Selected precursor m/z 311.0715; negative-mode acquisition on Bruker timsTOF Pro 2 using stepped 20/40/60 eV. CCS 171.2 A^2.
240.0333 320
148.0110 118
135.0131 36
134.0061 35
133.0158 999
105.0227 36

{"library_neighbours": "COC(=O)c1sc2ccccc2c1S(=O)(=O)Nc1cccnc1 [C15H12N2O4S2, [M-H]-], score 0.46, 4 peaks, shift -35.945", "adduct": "[M-H]-", "neutral_mass": "312.0793", "formula": "C14H12N6OS", "smiles": "CCN(C(=O)Cn1cnc(C#N)n1)c1nc2ccccc2s1", "name": "N-(1,3-benzothiazol-2-yl)-2-(3-cyano-1H-1,2,4-triazol-1-yl)-N-ethylacetamide"}
